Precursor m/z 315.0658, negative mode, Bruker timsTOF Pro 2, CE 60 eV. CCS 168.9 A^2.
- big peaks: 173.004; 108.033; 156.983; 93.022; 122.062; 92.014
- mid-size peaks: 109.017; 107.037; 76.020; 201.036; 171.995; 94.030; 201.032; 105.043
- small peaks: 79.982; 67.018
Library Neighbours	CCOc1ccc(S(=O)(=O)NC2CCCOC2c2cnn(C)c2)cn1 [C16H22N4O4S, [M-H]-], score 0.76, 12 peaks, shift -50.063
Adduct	[M-H]-
Formula	C12H16N2O6S
Smiles	CCOc1ccc(S(=O)(=O)N2CCOC(C(=O)O)C2)cn1
Name	4-[(6-ethoxypyridin-3-yl)sulfonyl]morpholine-2-carboxylic acid
